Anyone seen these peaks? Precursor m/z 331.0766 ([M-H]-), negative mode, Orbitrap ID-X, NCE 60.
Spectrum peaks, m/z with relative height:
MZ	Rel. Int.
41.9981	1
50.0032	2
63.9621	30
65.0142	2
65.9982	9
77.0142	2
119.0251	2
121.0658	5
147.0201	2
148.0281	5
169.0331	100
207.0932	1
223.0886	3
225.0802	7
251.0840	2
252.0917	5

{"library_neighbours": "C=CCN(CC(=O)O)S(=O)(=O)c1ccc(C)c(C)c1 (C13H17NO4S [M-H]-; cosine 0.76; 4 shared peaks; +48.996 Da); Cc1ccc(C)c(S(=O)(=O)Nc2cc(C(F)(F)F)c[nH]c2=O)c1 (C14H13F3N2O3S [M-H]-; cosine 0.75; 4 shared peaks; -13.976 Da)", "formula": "C16H16N2O4S", "smiles": "CCc1ccc(S(=O)(=O)Nc2ccc3c(c2)oc(=O)n3C)cc1", "name": "4-ETHYL-N-(3-METHYL-2-OXO-2,3-DIHYDRO-1,3-BENZOXAZOL-6-YL)BENZENE-1-SULFONAMIDE"}
